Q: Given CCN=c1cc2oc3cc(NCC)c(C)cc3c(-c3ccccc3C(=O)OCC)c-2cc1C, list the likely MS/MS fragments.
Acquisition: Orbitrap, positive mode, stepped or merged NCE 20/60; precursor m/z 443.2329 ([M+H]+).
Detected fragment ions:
mz,norm. int.
327.1483,0.07
341.1661,0.26
386.1640,0.32
415.2030,1.00
443.2344,0.96
